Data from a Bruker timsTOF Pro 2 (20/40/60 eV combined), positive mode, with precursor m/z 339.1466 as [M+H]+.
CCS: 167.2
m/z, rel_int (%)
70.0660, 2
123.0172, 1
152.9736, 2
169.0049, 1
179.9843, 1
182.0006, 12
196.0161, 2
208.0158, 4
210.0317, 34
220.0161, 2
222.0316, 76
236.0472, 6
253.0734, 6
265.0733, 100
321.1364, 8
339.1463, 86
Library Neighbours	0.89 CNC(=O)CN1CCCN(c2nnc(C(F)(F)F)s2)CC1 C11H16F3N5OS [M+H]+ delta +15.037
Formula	C13H21F3N4OS
Fragments	265.0733 C9H12F3N4S+; 222.0316 C7H7F3N3S+; 210.0317 C6H7F3N3S+
Groups	alcohol; tertiary amine; trifluoromethyl
Smiles	CC(C)(O)CCN1CCCN(c2nnc(C(F)(F)F)s2)CC1
